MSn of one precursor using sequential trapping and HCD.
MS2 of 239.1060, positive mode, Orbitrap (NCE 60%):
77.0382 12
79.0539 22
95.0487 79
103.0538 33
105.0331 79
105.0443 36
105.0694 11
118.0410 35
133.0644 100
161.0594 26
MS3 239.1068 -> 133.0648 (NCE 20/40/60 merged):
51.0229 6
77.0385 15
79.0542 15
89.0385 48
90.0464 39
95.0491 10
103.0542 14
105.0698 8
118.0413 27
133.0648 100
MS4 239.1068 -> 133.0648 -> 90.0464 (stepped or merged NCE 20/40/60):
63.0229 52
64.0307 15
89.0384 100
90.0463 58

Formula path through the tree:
C16H15O2+ -(C7H6O)-> C9H9O+ -(C2H3O)-> C7H6+
Adduct: [M+H]+
Formula: C16H14O2
Class: Linear 1,3-diarylpropanoids
Smiles: C(=O)(C=Cc1ccc(OC)cc1)c1ccccc1
Name: 4-Methoxychalcone
